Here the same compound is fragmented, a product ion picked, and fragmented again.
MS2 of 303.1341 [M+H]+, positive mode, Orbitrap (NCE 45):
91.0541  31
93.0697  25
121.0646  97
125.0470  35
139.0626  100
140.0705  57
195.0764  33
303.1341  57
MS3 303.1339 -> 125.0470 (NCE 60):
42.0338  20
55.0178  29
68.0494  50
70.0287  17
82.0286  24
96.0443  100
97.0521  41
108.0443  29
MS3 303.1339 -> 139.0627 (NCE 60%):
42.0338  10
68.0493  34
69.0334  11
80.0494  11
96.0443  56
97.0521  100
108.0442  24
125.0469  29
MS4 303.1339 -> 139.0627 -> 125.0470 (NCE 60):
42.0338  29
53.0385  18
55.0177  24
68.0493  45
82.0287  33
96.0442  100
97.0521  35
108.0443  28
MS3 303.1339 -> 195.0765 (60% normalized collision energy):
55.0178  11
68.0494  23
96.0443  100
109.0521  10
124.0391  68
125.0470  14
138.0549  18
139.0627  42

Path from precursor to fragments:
C16H19N2O4+ -(C10H12NO2)-> C6H7NO2+
C16H19N2O4+ -(C9H10NO2)-> C7H9NO2+ -(CH2)-> C6H7NO2+
C16H19N2O4+ -(C7H8O)-> C9H11N2O3+
Write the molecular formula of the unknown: C16H18N2O4
Resolved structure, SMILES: COc1ccccc1CNC(=O)c1cc(=O)c(OC)cn1C
